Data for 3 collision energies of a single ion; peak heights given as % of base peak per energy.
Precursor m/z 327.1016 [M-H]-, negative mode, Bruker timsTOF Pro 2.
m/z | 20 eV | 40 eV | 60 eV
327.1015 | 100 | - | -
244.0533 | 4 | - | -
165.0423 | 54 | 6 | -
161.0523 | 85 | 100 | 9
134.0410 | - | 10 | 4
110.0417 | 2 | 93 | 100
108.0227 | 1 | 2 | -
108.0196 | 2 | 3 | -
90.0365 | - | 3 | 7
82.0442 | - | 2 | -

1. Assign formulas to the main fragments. 165.0423 C6H5N4O2-; 161.0523 C9H6FN2-
2. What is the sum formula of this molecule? C15H13FN6O2
3. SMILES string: O=C(CNC(=O)c1ccn(-c2cccc(F)c2)n1)Nc1cn[nH]c1
